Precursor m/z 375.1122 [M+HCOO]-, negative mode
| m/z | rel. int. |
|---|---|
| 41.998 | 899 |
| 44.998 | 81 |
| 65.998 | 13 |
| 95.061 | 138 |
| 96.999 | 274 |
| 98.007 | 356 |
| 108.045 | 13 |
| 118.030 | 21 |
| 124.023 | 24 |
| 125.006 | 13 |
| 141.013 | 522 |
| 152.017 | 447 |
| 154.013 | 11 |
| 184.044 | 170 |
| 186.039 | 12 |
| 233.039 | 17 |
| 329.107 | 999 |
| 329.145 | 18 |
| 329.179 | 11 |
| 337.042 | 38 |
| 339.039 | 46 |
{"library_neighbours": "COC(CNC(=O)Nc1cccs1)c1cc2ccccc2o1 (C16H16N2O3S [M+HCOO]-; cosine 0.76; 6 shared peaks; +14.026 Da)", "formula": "C16H18N4O2S", "precursor_ion": "C17H19N4O4S-", "fragments": "329.107 C16H17N4O2S-; 141.013 C5H5N2OS-; 41.998 CNO-", "rdbe": "10", "smiles": "Cc1cc(C)n(C(CNC(=O)Nc2cccs2)c2ccco2)n1", "instrument": "Orbitrap ID-X, MSn scans merged into one pseudo-MS2", "collision_energy": "merged NCE 15/20/40/60"}
